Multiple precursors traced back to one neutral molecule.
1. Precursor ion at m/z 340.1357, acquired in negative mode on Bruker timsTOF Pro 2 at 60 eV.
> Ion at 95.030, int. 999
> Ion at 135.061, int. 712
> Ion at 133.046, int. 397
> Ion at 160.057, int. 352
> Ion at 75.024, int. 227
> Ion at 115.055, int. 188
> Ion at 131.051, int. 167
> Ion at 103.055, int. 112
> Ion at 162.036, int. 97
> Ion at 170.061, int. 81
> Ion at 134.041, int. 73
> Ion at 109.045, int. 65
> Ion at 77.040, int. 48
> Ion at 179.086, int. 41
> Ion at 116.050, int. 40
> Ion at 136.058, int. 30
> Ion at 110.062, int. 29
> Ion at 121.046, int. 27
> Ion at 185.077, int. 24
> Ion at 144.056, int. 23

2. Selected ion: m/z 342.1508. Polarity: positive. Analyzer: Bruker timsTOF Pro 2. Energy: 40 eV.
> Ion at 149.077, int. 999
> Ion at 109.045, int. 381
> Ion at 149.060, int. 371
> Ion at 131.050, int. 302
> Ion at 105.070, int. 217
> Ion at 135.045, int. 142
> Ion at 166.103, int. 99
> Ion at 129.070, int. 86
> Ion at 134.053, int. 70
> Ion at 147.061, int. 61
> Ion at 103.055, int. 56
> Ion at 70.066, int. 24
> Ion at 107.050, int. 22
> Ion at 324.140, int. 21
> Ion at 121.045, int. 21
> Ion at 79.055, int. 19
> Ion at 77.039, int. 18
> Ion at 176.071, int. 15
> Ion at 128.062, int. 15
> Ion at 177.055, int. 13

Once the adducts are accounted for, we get 341.1430 from 340.1357 as [M-H]-; 341.1435 from 342.1508 as [M+H]+.
Formula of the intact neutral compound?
C20H20FNO3
Can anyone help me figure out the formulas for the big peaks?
from the [M-H]- precursor, 160.057 C10H7FN-, 135.061 C9H8F-, 133.046 C9H6F-, 95.030 C6H4F-, 75.024 C6H3-
Annotated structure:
O=C(O)c1ccc(CCC(=O)N2CCCC2c2cccc(F)c2)cc1
Chemical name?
4-{3-[2-(3-fluorophenyl)pyrrolidin-1-yl]-3-oxopropyl}benzoic acid
